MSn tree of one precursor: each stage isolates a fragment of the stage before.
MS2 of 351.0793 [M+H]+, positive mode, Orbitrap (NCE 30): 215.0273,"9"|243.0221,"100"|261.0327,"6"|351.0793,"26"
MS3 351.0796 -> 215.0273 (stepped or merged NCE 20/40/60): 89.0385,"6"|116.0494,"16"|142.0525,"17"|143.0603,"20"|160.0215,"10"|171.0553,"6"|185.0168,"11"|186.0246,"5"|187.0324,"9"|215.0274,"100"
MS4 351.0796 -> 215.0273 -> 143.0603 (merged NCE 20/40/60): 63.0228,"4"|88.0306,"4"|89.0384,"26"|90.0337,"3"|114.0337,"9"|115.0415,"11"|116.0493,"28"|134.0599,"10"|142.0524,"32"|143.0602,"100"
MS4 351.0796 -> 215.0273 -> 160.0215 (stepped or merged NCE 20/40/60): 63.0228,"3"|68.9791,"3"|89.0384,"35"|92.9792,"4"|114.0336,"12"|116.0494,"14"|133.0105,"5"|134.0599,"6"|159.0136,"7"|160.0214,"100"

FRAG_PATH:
C19H15N2O3S+ -(C8H8O2)-> C11H7N2OS+ -(C2HNO)-> C9H6NS+
What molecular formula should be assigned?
C19H14N2O3S
Deduced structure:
Cc1cccc(OC(=O)c2sc3nc(-c4ccco4)ccc3c2N)c1
